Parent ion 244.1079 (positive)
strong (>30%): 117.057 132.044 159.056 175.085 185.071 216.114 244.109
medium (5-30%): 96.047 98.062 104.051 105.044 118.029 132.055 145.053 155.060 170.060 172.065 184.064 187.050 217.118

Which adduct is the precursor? [M+H-CH3OH]+
Neutral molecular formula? C14H17N3O3
Identify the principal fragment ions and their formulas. 216.114 C12H14N3O+, 185.071 C11H9N2O+, 184.064 C11H8N2O+, 175.085 C10H11N2O+, 159.056 C9H7N2O+, 132.044 C8H6NO+, 117.057 C8H7N+, 104.051 C7H6N+
List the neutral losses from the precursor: CO (carbon monoxide) to 216.114
What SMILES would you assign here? COCc1nc2cc(NC3CCN(C)C3=O)ccc2o1
So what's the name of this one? 3-{[2-(methoxymethyl)-1,3-benzoxazol-5-yl]amino}-1-methylpyrrolidin-2-one
MS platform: Bruker timsTOF Pro 2
Which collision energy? 20/40/60 eV combined
Collision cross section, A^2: 152.5
